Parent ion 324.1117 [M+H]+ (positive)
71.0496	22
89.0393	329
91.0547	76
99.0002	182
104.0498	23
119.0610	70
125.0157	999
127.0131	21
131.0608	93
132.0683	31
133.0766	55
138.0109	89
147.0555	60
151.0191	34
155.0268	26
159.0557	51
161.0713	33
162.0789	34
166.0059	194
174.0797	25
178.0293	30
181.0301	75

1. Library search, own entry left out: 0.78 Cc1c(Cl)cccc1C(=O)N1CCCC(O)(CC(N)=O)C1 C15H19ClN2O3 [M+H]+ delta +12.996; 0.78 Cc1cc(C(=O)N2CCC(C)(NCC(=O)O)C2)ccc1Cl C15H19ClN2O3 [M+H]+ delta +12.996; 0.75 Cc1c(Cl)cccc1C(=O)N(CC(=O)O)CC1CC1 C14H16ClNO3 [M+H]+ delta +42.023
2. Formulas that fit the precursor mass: C10H21ClF3N3OS (-0.5 ppm), C15H18ClN3O3 (+2.3 ppm), C8H20F2N3O6P (-4.2 ppm), C9H19F2NO9 (+5.1 ppm); 56 CHNOPSFCl formulas within 10 ppm
3. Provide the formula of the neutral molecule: C15H18ClN3O3
4. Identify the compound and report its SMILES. COc1ccc(Cl)cc1Cc1noc(C2OCCC2CN)n1
5. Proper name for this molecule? 1-[(2S,3S)-2-{3-[(5-chloro-2-methoxyphenyl)methyl]-1,2,4-oxadiazol-5-yl}oxolan-3-yl]methanamine
6. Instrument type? Bruker timsTOF Pro 2
7. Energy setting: 60 eV
8. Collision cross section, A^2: 171.8
